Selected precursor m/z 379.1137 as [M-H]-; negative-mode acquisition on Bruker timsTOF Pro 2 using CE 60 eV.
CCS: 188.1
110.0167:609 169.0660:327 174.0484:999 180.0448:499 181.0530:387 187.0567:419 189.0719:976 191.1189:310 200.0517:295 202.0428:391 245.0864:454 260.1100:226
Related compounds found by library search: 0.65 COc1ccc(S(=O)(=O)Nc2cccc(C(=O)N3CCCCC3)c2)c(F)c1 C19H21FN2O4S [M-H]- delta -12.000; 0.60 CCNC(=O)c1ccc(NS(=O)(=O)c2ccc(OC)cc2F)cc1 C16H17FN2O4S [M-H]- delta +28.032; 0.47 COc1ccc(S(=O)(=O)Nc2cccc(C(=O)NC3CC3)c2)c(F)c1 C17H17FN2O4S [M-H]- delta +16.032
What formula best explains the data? C18H21FN2O4S
Precursor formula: C18H20FN2O4S-
Top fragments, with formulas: 191.1189 C11H15N2O-
Q: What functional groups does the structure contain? amide, methoxy, aniline nitrogen, sulfonamide, benzene ring, aryl fluoride
Structure, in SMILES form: CCN(CC)C(=O)c1cccc(NS(=O)(=O)c2ccc(OC)cc2F)c1
